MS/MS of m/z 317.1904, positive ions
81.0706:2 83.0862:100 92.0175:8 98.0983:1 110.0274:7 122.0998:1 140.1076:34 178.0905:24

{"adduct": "[M+H]+", "formula": "C15H28N2O3S", "fragments": "178.0905 C7H16NO2S+; 140.1076 C8H14NO+; 110.0274 C2H8NO2S+; 92.0175 C2H6NOS+; 83.0862 C6H11+", "smiles": "CN(C(=O)NCCS(=O)(=O)CC1CCC1)C1CCCCC1", "instrument": "Bruker timsTOF Pro 2", "collision_energy": "40 eV", "ccs": "177.3"}
